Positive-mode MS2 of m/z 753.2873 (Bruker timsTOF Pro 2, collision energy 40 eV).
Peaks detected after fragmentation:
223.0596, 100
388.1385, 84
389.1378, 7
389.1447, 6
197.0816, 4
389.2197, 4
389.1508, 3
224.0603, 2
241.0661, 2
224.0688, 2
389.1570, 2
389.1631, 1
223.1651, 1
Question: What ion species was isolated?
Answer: [2M+Na]+
Question: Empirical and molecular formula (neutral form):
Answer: C19H19N5O3
Question: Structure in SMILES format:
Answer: Cc1cc(NC(=O)NC(C)c2ccc3c(c2)OCO3)n(-c2ccccn2)n1
